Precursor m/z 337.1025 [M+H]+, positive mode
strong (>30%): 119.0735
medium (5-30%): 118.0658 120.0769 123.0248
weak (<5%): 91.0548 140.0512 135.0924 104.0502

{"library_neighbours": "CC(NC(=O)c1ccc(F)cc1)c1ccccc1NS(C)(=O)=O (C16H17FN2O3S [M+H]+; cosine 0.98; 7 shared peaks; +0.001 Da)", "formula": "C16H17FN2O3S", "smiles": "O=S(C)(=O)Nc1ccccc1C(C)NC(=O)c1ccccc1F", "instrument": "Bruker timsTOF Pro 2", "collision_energy": "40 eV", "ccs": "172.0"}
